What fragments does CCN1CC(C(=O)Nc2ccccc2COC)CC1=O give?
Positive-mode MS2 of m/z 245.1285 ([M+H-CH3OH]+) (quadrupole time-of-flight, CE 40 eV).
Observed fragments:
strong (>30%): 189.075 160.076 [C10H10NO+] 142.067 [C10H8N+] 132.081 [C9H10N+] 118.066 [C8H8N+] 106.066 [C7H8N+] 91.057
medium (5-30%): 132.045 [C8H6NO+]
